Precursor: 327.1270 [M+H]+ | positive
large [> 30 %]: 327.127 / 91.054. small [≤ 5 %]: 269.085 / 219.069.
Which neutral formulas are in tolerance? C17H18N4OS (-1.3 ppm), C17H24ClO2P (-1.6 ppm), C11H21Cl2FN6 (+2.6 ppm), C8H18F4N4O5 (-4.9 ppm); 26 CHNOPSFCl formulas within 5 ppm
What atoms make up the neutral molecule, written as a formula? C17H18N4OS
Identify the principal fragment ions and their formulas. 269.085 C14H13N4S+, 91.054 C7H7+
Enter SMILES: OCCCn1c(SCc2ccccc2)nnc1-c1cccnc1
Instrument: Orbitrap ID-X
CE: NCE 20
